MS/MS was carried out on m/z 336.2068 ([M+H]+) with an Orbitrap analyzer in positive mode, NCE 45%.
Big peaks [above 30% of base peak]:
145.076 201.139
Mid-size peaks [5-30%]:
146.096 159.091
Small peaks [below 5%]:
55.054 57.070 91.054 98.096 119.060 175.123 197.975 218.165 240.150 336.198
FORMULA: C21H25N3O
SMILES: CC(C)Cn1c(C(C)NC(=O)Cc2ccccc2)nc2ccccc21
